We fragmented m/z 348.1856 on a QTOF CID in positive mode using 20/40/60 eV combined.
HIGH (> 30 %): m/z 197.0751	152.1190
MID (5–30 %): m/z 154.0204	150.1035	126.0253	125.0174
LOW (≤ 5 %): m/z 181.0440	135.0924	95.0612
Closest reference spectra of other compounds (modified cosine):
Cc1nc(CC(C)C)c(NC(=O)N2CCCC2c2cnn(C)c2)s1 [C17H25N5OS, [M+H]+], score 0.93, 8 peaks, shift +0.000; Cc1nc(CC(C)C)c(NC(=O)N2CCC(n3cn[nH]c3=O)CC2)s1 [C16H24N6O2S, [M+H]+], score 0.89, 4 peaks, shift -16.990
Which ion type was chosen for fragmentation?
[M+H]+
Candidate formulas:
C17H25N5OS (+1.0 ppm), C14H23F6N3 (-3.7 ppm), C15H30N3O2PS (-3.8 ppm), C22H22FN3 (-4.2 ppm), C18H26N3O2P (+5.9 ppm); 36 CHNOPSFCl formulas within 10 ppm
MolecularFormula:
C17H25N5OS
Fragment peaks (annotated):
197.0751 C9H13N2OS+; 152.1190 C8H14N3+; 150.1035 C8H12N3+; 126.0253 C5H6N2S+; 125.0174 C5H5N2S+
The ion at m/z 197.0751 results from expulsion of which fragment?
C8H13N3
SMILES:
c1(C)nc(CC(C)C)c(NC(=O)N2CCC(c3c[nH]cn3)CC2)s1
